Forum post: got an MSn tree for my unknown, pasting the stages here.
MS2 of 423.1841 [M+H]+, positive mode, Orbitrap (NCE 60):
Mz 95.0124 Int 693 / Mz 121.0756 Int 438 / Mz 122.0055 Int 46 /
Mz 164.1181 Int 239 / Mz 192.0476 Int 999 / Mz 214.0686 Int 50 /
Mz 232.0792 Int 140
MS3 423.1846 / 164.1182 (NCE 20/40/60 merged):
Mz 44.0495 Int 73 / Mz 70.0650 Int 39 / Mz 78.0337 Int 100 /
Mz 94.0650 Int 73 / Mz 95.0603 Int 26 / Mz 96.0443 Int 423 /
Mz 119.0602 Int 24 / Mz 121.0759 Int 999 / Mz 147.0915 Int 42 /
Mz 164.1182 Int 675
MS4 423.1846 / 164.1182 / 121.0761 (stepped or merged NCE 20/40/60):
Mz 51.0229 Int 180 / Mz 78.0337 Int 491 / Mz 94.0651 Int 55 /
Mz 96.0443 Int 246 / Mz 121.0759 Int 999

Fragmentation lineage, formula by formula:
C23H27N4O2S+, minus C14H13NO2S gives C9H14N3+, minus C2H5N gives C7H9N2+
Formula	C23H26N4O2S
Smiles	O=C(Nc1sc2c(c1CN1CCN(c3ccccn3)CC1)CCCC2)c1ccco1
